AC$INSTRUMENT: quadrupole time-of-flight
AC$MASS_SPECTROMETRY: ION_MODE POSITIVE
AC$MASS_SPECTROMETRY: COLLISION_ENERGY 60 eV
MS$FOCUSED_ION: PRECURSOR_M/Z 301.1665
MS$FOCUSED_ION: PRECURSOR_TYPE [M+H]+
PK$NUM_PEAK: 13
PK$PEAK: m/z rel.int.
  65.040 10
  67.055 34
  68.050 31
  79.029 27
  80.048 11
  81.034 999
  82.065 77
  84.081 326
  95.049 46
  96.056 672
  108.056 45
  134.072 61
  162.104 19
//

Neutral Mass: 300.1586
Precursor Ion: C16H21N4O2+
Fragments: 134.072 C7H8N3+; 108.056 C5H6N3+; 96.056 C4H6N3+; 95.049 C6H7O+; 84.081 C5H10N+; 82.065 C5H8N+; 81.034 C5H5O+; 67.055 C5H7+
Diagnostic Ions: 84.081 = tetrahydropyridinium (piperidine type)
Formula: C16H20N4O2
Rdbe: 9
Groups: amide; piperidine; furan
Smiles: O=C(CCc1ccco1)N1CCC(Nc2cccnn2)CC1
